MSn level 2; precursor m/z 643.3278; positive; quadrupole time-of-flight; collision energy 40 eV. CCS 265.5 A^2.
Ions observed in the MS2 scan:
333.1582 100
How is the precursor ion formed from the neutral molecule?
[2M+Na]+
Molecular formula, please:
C19H22N2O2
Main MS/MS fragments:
333.1582 C19H22N2NaO2+
